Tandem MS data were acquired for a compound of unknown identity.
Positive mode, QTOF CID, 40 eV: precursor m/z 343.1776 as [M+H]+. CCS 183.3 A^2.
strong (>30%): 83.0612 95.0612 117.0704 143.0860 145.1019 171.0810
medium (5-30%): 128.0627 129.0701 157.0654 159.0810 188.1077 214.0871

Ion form [M+H]+; neutral M computed as 343.1776 - 1.0073 = 342.1703.
47 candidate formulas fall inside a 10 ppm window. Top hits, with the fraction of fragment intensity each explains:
C18H22N4O3 +3.3 ppm, 100%
C12H23N8O2P +6.3 ppm, 100%
C15H26N4O3S -6.5 ppm, 94%
C13H20F2N8O -7.3 ppm, 96%
C11H19FN10O2 +7.8 ppm, 100%
Fragment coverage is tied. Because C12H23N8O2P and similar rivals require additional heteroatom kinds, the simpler C18H22N4O3 is chosen (+3.3 ppm; RDBE 10).
Proposed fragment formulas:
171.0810 C12H11O+, loss of C6H12N4O2
145.1019 C11H13+, loss of C7H10N4O3
143.0860 C11H11+, loss of C7H12N4O3
95.0612 C5H7N2+, loss of C13H16N2O3
83.0612 C4H7N2+, loss of C14H16N2O3
Putative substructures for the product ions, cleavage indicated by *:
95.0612 *Cc1c[nH]nc1C
83.0612 *c1c[nH]nc1C
The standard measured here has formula C18H22N4O3 and structure Cc1n[nH]cc1CNC(=O)N1CCC(c2ccccc2C(=O)O)CC1.
